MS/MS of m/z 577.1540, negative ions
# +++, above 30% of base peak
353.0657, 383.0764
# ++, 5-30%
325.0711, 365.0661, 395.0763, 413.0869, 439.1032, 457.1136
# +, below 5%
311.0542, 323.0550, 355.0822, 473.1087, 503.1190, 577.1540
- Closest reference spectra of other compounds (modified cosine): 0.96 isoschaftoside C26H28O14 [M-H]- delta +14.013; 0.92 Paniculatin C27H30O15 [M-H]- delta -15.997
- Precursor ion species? [M-H]-
- Candidate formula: C27H30O14
- NPClassifier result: Shikimates and Phenylpropanoids / Flavonoids / Flavones
- SMILES: CC1OC(c2c(O)c(C3OC(CO)C(O)C(O)C3O)c3oc(-c4ccc(O)cc4)cc(=O)c3c2O)C(O)C(O)C1O
- Name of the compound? Isoviolanthin
- Most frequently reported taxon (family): Marattiaceae
- Which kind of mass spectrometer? Orbitrap ID-X
- Energy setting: NCE 45%
